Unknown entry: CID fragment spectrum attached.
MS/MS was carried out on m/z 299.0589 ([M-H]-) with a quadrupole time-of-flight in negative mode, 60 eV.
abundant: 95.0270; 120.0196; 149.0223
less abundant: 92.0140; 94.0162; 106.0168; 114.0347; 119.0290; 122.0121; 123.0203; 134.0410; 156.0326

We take [M-H]-, so the intact neutral weighs 299.0589 + 1.0073 = 300.0662 Da.
Mass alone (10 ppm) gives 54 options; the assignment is C14H9FN4O3, error +1.0 ppm, RDBE 12.
Taking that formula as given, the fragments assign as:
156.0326 C9H4N2O-, loss of C5H4FN2O2
134.0410 C8H5FN-, loss of C6H3N3O3
123.0203 C5H3N2O2-, loss of C9H5FN2O
122.0121 C5H2N2O2-, loss of C9H6FN2O
120.0196 C5H2N3O-, loss of C9H6FNO2
114.0347 C8H4N-, loss of C6H4FN3O3
106.0168 C5H2N2O-, loss of C9H6FN2O2
94.0162 C4H2N2O-, loss of C10H6FN2O2
Everything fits O=C(Nc1cc(-c2ccccc2F)no1)c1ccc(=O)[nH]n1, a C14H9FN4O3 molecule.
